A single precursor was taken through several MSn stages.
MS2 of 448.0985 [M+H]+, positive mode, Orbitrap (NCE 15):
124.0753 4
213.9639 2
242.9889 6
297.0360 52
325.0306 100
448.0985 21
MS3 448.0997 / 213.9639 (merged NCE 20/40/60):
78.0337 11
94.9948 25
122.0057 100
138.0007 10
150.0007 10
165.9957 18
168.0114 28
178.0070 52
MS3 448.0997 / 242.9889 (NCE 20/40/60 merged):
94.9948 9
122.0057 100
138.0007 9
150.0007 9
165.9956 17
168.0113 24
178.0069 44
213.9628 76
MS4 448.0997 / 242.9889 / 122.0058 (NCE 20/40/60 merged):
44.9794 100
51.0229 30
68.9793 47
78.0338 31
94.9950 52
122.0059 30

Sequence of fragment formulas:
C20H22N3O5S2+, minus C13H18N2O2 gives C7H4NO3S2+
C20H22N3O5S2+, minus C12H15NO2 gives C8H7N2O3S2+, minus C2H3NO3S gives C6H4NS+
Suggest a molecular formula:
C20H21N3O5S2
Which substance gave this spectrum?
N-(3-methoxyphenyl)-1-[(2-oxo-2,3-dihydro-1,3-benzothiazol-6-yl)sulfonyl]piperidine-4-carboxamide
Top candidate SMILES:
COc1cccc(NC(=O)C2CCN(S(=O)(=O)c3ccc4[nH]c(=O)sc4c3)CC2)c1
